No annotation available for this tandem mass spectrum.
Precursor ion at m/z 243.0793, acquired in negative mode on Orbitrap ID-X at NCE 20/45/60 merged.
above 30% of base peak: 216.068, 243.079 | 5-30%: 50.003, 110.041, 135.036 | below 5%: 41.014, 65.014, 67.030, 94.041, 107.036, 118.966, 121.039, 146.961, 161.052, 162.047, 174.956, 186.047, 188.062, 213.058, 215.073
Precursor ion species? [M-H]-
Neutral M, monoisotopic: 244.0873
Product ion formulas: 110.041 C6H5FN-
Determine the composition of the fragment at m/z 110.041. C6H5FN-
Molecular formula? C11H9FN6
Based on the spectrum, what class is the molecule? Pyrazolopyrimidines / Pyrazolo3,4-dpyrimidines
Which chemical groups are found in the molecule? aniline nitrogen, benzene ring, pyrazole, pyrimidine, aryl fluoride
Structure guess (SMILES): Nc1ncnc2n[nH]c(Nc3ccc(F)cc3)c12
